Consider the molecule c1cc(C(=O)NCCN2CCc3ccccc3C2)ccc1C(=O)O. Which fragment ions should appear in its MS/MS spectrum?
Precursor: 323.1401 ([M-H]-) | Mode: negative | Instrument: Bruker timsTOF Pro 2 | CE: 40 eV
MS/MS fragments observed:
strong (>30%): 120.0449 [C7H6NO-] 146.0968 [C10H12N-] 130.0658 [C9H8N-]
medium (5-30%): 144.0812 [C10H10N-] 77.0397 [C6H5-] 146.0605 [C9H8NO-] 116.0501 [C8H6N-] 175.0890 [C10H11N2O-] 103.0557 [C8H7-]
weak (<5%): 119.0491 [C8H7O-] 102.0345 [C7H4N-] 133.0535 [C8H7NO-]
Ion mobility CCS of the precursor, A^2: 196.3
